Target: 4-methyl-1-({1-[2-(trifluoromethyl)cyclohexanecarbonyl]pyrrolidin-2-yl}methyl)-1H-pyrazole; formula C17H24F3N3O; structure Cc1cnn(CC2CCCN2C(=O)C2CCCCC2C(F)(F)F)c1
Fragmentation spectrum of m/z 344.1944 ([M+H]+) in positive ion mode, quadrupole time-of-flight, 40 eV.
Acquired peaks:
<pre>
• 84.0810|23
• 111.0608|4
• 131.0673|11
• 151.0735|3
• 262.1422|100
</pre>
Collision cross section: 175.4
